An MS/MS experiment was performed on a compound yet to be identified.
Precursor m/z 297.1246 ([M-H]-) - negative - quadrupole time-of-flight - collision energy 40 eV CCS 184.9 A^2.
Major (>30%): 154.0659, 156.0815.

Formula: C17H18N2O3
Smiles: Cn1c(C(=O)N2CCC(C(=O)O)C2)ccc1-c1ccccc1
